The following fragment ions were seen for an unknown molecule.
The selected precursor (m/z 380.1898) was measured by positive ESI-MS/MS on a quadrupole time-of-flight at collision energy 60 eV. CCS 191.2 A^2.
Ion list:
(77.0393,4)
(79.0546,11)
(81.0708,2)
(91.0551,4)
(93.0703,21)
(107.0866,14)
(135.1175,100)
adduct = [M+H]+
formula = C20H29NO4S
groups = methoxy; sulfonamide; benzene ring
smiles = COc1ccc(C)cc1S(=O)(=O)NCCOC12CC3CC(CC(C3)C1)C2
